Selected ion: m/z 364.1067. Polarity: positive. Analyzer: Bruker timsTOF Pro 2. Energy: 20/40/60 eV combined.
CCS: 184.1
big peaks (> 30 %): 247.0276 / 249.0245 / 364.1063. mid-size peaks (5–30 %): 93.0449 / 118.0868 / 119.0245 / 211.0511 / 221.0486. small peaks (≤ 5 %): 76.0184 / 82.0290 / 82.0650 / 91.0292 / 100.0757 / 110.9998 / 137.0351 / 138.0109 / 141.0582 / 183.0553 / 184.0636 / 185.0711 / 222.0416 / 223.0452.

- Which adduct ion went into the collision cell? [M+H]+
- Enter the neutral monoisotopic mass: 363.0986
- Calculated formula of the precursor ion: C17H19ClN3O4+
- Key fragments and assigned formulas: 247.0276 C12H8ClN2O2+, 221.0486 C11H10ClN2O+, 211.0511 C12H7N2O2+, 185.0711 C11H9N2O+, 119.0245 C6H3N2O+, 118.0868 C5H12NO2+, 93.0449 C5H5N2+, 91.0292 C5H3N2+
- What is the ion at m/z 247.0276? C12H8ClN2O2+
- Neutral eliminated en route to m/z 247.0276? C5H11NO2
- Which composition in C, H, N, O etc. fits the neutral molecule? C17H18ClN3O4
- What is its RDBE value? 10
- Substructures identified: alcohol, urea, benzene ring, pyridine, pyrrolidine, aryl chloride
- Which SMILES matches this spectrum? C(=O)(Nc1ccnc(Oc2ccccc2Cl)c1)N1CC(O)CC1CO
- Name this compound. (2S,4R)-N-[2-(2-chlorophenoxy)pyridin-4-yl]-4-hydroxy-2-(hydroxymethyl)pyrrolidine-1-carboxamide
